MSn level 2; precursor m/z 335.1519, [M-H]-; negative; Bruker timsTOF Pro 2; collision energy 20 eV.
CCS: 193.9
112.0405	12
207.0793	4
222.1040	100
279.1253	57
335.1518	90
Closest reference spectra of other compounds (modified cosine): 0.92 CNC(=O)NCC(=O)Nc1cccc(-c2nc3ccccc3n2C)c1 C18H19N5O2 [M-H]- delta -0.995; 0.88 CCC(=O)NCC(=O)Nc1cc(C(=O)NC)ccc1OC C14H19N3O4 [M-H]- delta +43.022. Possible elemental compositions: C19H20N4O2 (+1.6 ppm), C9H21FN10OS (-3.8 ppm), C15H28O6S (-4.4 ppm), C17H30Cl2O2 (-9.2 ppm); 44 CHNOPSFCl formulas within 10 ppm. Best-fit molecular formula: C19H20N4O2. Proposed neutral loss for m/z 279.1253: C3H4O. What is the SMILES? CCC(=O)NCC(=O)Nc1ccc(-c2nc3ccccc3n2C)cc1.
